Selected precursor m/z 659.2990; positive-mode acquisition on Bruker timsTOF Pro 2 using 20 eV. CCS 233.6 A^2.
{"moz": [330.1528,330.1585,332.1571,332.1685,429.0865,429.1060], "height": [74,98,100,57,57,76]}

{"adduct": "[2M+H]+", "neutral_mass": "329.1463", "formula": "C14H18F3N5O"}
